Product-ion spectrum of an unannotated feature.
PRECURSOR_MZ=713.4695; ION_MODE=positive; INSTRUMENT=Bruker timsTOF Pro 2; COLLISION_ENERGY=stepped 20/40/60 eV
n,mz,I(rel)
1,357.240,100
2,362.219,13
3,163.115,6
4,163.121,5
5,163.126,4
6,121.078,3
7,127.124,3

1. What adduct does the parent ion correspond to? [2M+H]+
2. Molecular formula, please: C19H28N6O
3. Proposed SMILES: CC(C)N(C)c1ccc(CNC2CCC(=O)NC2c2cnn(C)c2)cn1
